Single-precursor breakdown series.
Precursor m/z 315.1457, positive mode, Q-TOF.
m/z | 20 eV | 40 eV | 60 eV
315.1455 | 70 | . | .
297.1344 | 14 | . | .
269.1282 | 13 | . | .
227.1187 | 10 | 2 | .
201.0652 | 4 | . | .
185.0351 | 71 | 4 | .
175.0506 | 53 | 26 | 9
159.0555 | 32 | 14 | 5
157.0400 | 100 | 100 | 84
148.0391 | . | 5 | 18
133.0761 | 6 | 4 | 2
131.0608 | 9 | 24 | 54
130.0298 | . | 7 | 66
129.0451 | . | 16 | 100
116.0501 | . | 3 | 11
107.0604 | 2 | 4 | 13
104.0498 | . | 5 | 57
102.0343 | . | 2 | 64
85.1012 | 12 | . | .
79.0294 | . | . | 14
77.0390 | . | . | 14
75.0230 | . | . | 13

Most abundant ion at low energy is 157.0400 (C9H5N2O+); at high energy it is 129.0451 (C8H5N2+).
Adduct	[M+H]+
Formula	C16H18N4O3
Smiles	CC(CC(=O)Nc1ccc(-n2cc(C(=O)O)nn2)cc1)C1CC1
Name	1-[4-(3-cyclopropylbutanamido)phenyl]-1H-1,2,3-triazole-4-carboxylic acid
